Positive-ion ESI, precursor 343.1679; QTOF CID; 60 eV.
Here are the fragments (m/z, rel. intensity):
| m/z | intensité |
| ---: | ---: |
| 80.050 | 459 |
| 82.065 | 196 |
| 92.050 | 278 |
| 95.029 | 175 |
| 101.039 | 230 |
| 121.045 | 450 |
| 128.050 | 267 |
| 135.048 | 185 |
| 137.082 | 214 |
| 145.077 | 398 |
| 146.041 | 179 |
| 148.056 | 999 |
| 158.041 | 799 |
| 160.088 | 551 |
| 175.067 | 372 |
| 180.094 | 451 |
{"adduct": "[M+H]+", "neutral_mass": "342.1604", "precursor_ion": "C17H20FN6O+", "fragments": "175.067 C10H8FN2+; 158.041 C10H5FN+; 146.041 C9H5FN+; 137.082 C6H9N4+; 95.029 C6H4F+; 92.050 C6H6N+; 82.065 C5H8N+; 80.050 C5H6N+", "formula": "C17H19FN6O", "rdbe": "11", "groups": "methoxy; tertiary amine; benzene ring; pyrrolidine; pyrazole; aryl fluoride", "smiles": "COC1CN(Cc2c[nH]nc2-c2ccc(F)cc2)CC1c1c[nH]nn1", "name": "4-[(3S,4S)-1-{[3-(4-fluorophenyl)-1H-pyrazol-4-yl]methyl}-4-methoxypyrrolidin-3-yl]-1H-1,2,3-triazole"}
